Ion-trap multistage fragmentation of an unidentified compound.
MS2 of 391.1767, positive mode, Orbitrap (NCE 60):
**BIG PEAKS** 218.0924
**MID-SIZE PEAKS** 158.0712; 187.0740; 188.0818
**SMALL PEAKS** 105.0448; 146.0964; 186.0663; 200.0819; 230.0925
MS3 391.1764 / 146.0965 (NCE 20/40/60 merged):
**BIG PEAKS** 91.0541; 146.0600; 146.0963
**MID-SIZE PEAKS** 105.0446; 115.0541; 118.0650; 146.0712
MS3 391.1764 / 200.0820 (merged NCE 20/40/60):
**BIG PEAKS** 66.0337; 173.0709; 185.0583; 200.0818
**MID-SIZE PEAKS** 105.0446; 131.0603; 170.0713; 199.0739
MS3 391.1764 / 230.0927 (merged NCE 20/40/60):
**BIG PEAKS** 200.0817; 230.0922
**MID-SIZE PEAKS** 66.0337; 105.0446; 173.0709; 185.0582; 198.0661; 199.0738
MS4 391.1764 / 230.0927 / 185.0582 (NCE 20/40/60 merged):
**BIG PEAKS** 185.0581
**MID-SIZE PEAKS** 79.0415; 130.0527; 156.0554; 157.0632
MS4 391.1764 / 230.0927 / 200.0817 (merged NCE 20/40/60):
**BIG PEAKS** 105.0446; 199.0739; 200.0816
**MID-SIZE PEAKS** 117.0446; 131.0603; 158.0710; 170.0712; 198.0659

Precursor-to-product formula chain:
C22H23N4O3+, minus C12H11N3O3 gives C10H12N+
C22H23N4O3+, minus C11H13NO2 gives C11H10N3O+
C22H23N4O3+, minus C10H11NO gives C12H12N3O2+, minus C2H5O gives C10H7N3O+
C22H23N4O3+, minus C10H11NO gives C12H12N3O2+, minus CH2O gives C11H10N3O+
Q: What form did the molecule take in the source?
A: [M+H]+
Q: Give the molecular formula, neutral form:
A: C22H22N4O3
Q: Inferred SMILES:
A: COCc1cc(=O)n(CC(=O)Nc2ccc3c(c2)CCC3)c(-c2ccncc2)n1
